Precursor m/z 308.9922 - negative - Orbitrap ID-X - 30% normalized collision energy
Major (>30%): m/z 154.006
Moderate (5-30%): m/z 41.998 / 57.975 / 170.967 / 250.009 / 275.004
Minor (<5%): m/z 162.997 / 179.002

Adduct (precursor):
[M-H]-
Neutral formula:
C13H11ClN2OS2
In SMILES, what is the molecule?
O=C(NC(=S)NCc1cccs1)c1ccc(Cl)cc1
Annotated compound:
N-(4-chlorobenzoyl)-N'-(2-thienylmethyl)thiourea
